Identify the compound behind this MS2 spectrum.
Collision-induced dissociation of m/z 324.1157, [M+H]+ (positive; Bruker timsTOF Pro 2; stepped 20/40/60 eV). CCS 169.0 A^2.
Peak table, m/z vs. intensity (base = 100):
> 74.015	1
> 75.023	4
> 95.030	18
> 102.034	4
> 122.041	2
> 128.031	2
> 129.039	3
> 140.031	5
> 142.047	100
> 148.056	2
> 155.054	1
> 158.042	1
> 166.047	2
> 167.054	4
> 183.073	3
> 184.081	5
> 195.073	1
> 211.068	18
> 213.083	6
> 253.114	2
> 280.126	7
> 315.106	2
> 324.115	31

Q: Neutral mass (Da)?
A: 323.1081
Q: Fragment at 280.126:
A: C14H16F2N3O+
Q: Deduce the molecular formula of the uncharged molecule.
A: C15H15F2N3O3
Q: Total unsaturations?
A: 9
Q: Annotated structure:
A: CCCc1nn(C2CCN(c3c(F)cccc3F)C2=O)c(=O)o1
